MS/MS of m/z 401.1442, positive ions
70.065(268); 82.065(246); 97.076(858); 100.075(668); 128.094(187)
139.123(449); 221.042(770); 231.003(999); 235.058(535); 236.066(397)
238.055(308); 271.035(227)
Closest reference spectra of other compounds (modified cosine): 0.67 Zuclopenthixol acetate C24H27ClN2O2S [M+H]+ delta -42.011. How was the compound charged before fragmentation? [M+H]+. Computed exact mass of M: 400.1376. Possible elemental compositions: C11H23F2N8O2PS (-0.3 ppm), C21H27Cl2FO2 (-0.7 ppm), C22H25ClN2OS (-1.7 ppm); 77 CHNOPSFCl formulas within 5 ppm. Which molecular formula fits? C22H25ClN2OS. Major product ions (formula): 231.003 C13H8ClS+; 221.042 C15H9S+; 97.076 C5H9N2+. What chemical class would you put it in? 1-benzothiopyrans. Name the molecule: Zuclopenthixol. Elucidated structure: OCCN1CCN(CCC=C2c3ccccc3Sc3ccc(Cl)cc32)CC1. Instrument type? Orbitrap ID-X. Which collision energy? NCE 60.
